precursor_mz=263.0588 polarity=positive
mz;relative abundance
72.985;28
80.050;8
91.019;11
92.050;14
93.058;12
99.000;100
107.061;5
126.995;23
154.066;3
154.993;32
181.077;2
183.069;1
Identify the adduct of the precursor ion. [M+H]+
Which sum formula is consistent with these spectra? C13H11ClN2O2
Deduce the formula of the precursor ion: C13H12ClN2O2+
Fragment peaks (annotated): 126.995 C6H4ClO+; 99.000 C5H4Cl+; 93.058 C6H7N+; 92.050 C6H6N+; 91.019 C6H3O+; 80.050 C5H6N+
Mass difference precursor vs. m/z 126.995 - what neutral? C7H8N2O
SMILES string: O=C(NCc1cccnc1)c1ccc(O)c(Cl)c1
Which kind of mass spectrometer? Bruker timsTOF Pro 2
Which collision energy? 60 eV
CCS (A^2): 165.8
